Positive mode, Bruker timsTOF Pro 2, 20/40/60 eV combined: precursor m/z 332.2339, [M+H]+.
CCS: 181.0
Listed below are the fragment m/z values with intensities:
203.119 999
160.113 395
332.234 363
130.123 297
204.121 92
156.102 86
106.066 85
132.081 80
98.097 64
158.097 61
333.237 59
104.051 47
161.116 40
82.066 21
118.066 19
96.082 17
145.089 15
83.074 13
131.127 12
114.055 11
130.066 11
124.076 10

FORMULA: C19H29N3O2
SMILES: C1CC(NC(=O)N2CCC(C)C(OC)C2)CCN1c1ccccc1
